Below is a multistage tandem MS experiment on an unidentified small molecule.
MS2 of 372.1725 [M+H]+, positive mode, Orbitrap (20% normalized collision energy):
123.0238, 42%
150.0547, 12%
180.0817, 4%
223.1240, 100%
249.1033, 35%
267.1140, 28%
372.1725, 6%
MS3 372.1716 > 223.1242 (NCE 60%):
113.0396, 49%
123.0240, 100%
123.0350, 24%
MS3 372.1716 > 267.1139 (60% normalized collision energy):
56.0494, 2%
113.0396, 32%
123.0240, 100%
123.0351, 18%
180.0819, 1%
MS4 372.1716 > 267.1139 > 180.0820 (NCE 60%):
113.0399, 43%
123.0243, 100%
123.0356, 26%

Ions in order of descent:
C20H23FN3O3+ -(C8H7NO2)-> C12H16FN2O+
formula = C20H22FN3O3
smiles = COc1ccccc1NC(=O)N1CCCN(C(=O)c2cccc(F)c2)CC1
